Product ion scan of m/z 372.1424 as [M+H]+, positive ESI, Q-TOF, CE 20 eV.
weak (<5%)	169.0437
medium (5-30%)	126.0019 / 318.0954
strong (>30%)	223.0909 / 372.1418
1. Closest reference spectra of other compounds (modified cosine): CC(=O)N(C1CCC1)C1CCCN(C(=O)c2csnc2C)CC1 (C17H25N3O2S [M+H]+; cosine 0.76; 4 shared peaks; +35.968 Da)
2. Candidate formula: C16H25N3O3S2
3. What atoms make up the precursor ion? C16H26N3O3S2+
4. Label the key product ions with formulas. 318.0954 C12H20N3O3S2+, 223.0909 C11H15N2OS+, 126.0019 C5H4NOS+
5. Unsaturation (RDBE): 6
6. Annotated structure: Cc1nscc1C(=O)N1CCCC(N(C2CCC2)S(C)(=O)=O)CC1
